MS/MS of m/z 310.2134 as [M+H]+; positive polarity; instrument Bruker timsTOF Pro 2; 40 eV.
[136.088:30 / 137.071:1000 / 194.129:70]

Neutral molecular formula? C16H27N3O3. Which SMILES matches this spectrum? COC(=O)C(C)(C)NC(=O)c1cc(C(C)C)n(C(C)(C)C)n1.
